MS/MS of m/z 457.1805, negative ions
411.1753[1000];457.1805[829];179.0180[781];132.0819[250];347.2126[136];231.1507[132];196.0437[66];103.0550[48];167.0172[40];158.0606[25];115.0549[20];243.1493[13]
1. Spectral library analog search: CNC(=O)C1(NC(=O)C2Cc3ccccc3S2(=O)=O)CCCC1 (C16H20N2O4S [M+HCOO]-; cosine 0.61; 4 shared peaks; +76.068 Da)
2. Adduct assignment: [M+HCOO]-
3. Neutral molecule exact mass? 412.1821
4. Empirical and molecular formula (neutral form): C23H28N2O3S
5. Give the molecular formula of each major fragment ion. 411.1753 C23H27N2O3S-; 347.2126 C23H27N2O-; 231.1507 C14H19N2O-; 196.0437 C9H10NO2S-; 179.0180 C9H7O2S-; 167.0172 C8H7O2S-; 132.0819 C9H10N-; 103.0550 C8H7-
6. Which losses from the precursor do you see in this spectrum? CH2O2 (formic acid from the adduct) to 411.1753
7. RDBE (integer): 11
8. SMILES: O=C(NCC1CS(=O)(=O)c2ccccc21)NC1CCCC(c2ccccc2)CC1
9. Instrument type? Bruker timsTOF Pro 2
10. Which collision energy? stepped 20/40/60 eV
11. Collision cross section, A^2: 213.5
